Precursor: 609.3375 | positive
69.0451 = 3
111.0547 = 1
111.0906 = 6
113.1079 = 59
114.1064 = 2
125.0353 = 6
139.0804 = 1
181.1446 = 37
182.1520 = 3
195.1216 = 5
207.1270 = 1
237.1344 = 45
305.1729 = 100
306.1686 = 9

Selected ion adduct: [2M+H]+. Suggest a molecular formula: C14H20N6O2. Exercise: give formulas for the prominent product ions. 305.1729 C14H21N6O2+; 237.1344 C11H17N4O2+; 181.1446 C9H17N4+; 113.1079 C6H13N2+; 111.0906 C6H11N2+. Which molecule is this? 4-ethyl-3-(1H-imidazol-2-yl)-N-(5-methyl-1,2-oxazol-3-yl)piperazine-1-carboxamide. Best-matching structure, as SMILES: CCN1CCN(C(=O)Nc2cc(C)on2)CC1c1ncc[nH]1. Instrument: Bruker timsTOF Pro 2. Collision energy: 20/40/60 eV combined. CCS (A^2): 251.4.
